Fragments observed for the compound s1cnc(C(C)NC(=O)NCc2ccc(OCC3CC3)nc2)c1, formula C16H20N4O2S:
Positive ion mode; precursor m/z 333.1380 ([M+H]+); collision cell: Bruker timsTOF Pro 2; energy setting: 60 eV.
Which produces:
80.050	76
85.011	259
108.045	141
112.022	999
133.040	46
151.050	54
CCS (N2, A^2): 186.0
